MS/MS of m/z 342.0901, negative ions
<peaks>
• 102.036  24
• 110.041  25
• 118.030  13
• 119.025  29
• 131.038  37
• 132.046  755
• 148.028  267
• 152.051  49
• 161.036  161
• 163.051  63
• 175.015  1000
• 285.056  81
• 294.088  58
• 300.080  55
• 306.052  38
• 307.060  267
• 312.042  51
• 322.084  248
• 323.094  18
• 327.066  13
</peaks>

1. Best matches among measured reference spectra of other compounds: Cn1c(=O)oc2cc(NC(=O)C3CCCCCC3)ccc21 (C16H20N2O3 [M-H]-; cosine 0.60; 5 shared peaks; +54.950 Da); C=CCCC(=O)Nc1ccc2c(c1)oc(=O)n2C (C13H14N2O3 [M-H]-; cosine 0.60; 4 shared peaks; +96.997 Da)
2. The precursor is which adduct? [M-H]-
3. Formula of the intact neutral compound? C17H14FN3O4
4. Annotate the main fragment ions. 175.015 C8H3N2O3-; 148.028 C7H4N2O2-; 132.046 C8H6NO-
5. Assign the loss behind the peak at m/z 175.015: C9H10FNO
6. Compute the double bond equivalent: 12
7. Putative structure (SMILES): CC(=O)Nc1cc(C(=O)Nc2ccc3c(c2)oc(=O)n3C)ccc1F
8. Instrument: Bruker timsTOF Pro 2
9. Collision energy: 40 eV
10. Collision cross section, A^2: 183.6
